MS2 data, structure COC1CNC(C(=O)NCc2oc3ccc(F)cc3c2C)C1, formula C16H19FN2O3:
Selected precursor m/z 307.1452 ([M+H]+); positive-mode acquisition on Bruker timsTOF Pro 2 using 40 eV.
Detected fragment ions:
strong (>30%): 163.0558 [C10H8FO+]
medium (5-30%): 115.0547 [C9H7+] 100.0762 [C5H10NO+]
weak (<5%): 135.0609 [C9H8F+] 133.0455 [C9H6F+] 109.0454 [C7H6F+]
CCS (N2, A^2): 175.6
